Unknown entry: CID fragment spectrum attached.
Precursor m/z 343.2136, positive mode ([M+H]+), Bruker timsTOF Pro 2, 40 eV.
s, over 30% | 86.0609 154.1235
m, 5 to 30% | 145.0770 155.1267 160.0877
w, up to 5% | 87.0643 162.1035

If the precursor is [M+H]+, then M = 343.2136 - 1.0073 = 342.2063 Da.
10 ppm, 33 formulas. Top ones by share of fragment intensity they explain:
C16H27FN4O3 -1.2 ppm, 95%
C19H26N4O2 +2.2 ppm, 95%
C17H31N2O3P -2.6 ppm, 95%
Candidate C19H26N4O2 preferred (+2.2 ppm, RDBE 9); candidates such as C16H27FN4O3 achieve the same coverage only with more heteroatom kinds.
Annotated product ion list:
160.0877 C9H10N3+, loss of C10H17NO2
154.1235 C9H16NO+, loss of C10H11N3O
145.0770 C9H9N2+, loss of C10H18N2O2
86.0609 C4H8NO+, loss of C15H19N3O
Formula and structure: C19H26N4O2; Cc1ccc2[nH]c(CNC(=O)C3COCCN3CC3CCC3)nc2c1
